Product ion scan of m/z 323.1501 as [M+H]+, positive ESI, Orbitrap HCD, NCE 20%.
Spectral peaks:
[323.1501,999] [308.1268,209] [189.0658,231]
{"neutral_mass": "322.1430", "precursor_ion": "C18H19N4O2+", "fragments": "308.1268 C17H16N4O2+; 189.0658 C10H9N2O2+", "neutral_losses": "CH3 (a methyl radical) to 308.1268", "formula": "C18H18N4O2", "rdbe": "12", "groups": "amide, methoxy, benzene ring, pyridine, pyrazole", "smiles": "COc1c2ccc(C(=O)N3CCCc4cnccc43)cc2nn1C"}
